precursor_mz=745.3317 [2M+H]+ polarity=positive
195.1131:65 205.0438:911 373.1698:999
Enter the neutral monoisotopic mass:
372.1620
Formula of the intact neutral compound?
C19H24N4O2S
Major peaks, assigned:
205.0438 C10H9N2OS+, 195.1131 C10H15N2O2+
Total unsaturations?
10
Can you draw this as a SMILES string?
s1ccnc1-n1c(C)cc(C(=O)N2CCC3(CCN(C)C3=O)CC2)c1C
State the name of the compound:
8-[2,5-dimethyl-1-(1,3-thiazol-2-yl)-1H-pyrrole-3-carbonyl]-2-methyl-2,8-diazaspiro[4.5]decan-1-one
Instrument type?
Bruker timsTOF Pro 2
CE:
40 eV
CCS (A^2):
273.8
